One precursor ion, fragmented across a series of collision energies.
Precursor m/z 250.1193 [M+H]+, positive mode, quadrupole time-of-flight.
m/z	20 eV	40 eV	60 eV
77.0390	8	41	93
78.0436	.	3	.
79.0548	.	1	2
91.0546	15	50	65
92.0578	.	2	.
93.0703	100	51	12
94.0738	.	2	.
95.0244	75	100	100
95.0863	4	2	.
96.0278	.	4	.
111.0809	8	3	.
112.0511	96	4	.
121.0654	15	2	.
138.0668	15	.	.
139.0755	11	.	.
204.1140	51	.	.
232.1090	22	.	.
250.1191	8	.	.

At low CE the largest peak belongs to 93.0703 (C7H9+); by high CE, 95.0244 (C4H3N2O+) is largest.
1. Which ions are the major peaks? 232.1090 C12H14N3O2+; 204.1140 C11H14N3O+; 139.0755 C8H11O2+; 138.0668 C6H8N3O+; 121.0654 C8H9O+; 112.0511 C4H6N3O+; 95.0244 C4H3N2O+; 93.0703 C7H9+
2. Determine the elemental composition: C12H15N3O3
3. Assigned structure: O=C(NC1CC2CC(C(=O)O)CC21)c1ccn[nH]1
